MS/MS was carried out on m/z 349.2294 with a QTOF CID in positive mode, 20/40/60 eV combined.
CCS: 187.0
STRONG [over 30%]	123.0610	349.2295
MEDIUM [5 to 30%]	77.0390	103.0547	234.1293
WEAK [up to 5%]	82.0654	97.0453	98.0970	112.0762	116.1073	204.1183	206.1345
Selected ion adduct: [M+H]+. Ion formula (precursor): C20H30FN2O2+. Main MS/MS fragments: 234.1293 C14H17FNO+, 123.0610 C8H8F+, 103.0547 C8H7+. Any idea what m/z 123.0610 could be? C8H8F+. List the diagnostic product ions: 77.0390 = phenyl. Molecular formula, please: C20H29FN2O2. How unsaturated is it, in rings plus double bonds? 7. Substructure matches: amide, tertiary amine, benzene ring, piperidine, morpholine, aryl fluoride. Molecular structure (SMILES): Cc1ccc(F)cc1CN1CCC(C(=O)N2CC(C)OC(C)C2)CC1.
